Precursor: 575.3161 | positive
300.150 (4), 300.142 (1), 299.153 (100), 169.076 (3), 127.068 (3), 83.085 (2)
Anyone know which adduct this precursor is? [2M+Na]+
Mass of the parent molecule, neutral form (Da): 276.1638
Chemical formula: C16H21FN2O
Best-matching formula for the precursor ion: C32H42F2N4NaO2+
Determine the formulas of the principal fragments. 299.153 C16H21FN2NaO+, 169.076 C11H9N2+
Q: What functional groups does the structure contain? amide; aniline nitrogen; benzene ring; aryl fluoride
Best-matching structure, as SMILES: C1CC2CCCC2C1Nc1ccc(F)c(NC(C)=O)c1
MS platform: Bruker timsTOF Pro 2
CE: stepped 20/40/60 eV
Collision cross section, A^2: 242.4
